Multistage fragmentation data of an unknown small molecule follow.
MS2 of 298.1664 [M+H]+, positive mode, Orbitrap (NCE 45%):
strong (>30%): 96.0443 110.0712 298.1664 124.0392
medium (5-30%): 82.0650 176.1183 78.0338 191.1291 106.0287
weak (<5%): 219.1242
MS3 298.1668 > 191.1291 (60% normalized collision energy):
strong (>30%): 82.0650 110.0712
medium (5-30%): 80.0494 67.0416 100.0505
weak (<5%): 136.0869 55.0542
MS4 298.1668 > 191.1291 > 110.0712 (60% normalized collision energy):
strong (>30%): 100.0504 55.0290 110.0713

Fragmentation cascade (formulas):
C16H20N5O+ -(C6H5NO)-> C10H15N4+ -(C5H7N)-> C5H8N3+
Which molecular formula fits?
C16H19N5O
Q: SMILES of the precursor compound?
O=C(c1ccccn1)N1CCC(c2nnc3n2CCC3)CC1
